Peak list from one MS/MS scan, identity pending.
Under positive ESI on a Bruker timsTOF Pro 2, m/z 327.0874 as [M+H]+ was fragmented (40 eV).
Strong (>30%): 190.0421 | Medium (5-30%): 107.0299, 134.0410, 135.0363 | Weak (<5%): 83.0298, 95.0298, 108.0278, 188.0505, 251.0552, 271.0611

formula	C14H10F4N4O
smiles	n1(-c2ccc(F)cc2)ncc(C(=O)N(CC#C)CC(F)(F)F)n1
